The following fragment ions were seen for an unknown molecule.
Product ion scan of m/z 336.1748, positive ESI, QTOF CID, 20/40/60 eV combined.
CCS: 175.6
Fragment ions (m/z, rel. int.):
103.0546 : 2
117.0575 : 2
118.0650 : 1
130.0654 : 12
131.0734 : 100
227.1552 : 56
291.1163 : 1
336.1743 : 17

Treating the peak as [M+H]+ leaves a neutral of 336.1748 - 1.0073 = 335.1675 Da.
Formula: C17H25N3O2S, +2.3 ppm, RDBE 7 (one of 37 candidates at 10 ppm).
Diagnostic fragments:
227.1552 C15H19N2+, loss of C2H7NO2S
131.0734 C9H9N+, loss of C8H17N2O2S
130.0654 C9H8N+, loss of C8H18N2O2S
Rough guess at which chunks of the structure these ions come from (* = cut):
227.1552 *c1ccc2c(c1)N(CC(C)(C)CCC#N)CC2
131.0734 *CN1CCc2ccc(*)cc21
130.0654 *CN1CCc2ccc(*)cc21
Structure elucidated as CCNS(=O)(=O)c1ccc2c(c1)N(CC(C)(C)CCC#N)CC2; its formula is C17H25N3O2S.
